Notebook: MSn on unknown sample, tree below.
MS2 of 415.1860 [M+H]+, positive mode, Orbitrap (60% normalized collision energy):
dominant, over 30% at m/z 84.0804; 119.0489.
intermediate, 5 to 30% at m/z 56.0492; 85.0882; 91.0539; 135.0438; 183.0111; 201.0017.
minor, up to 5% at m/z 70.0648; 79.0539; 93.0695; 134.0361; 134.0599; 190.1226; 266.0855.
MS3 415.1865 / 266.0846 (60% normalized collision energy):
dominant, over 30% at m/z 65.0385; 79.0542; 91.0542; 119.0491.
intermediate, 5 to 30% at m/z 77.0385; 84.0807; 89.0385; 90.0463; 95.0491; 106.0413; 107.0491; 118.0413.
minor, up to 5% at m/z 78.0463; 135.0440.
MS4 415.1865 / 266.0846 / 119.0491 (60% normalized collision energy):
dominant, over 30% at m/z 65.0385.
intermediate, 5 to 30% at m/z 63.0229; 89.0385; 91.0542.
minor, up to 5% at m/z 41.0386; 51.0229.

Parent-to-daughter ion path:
C20H29F2N2O3S+, minus C7H13F2N gives C13H16NO3S+, minus C5H9NO2S gives C8H7O+
Based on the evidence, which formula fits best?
C20H28F2N2O3S
Q: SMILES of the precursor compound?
Cc1ccc(S(=O)(=O)N2CCCCC2)cc1C(=O)NCC1CCC(F)(F)CC1
